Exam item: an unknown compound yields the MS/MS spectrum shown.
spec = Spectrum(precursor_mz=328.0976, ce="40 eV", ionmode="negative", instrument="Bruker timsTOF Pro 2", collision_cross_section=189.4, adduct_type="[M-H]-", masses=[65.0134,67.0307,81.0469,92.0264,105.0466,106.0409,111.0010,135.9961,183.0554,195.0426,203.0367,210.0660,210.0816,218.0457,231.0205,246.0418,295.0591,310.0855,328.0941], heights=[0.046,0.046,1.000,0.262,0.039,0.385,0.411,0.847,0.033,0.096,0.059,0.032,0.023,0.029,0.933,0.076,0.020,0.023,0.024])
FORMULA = C16H16ClN5O
SMILES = Cc1cc(C(=O)NC(c2ccc(Cl)cc2)c2ccn(C)n2)[nH]n1
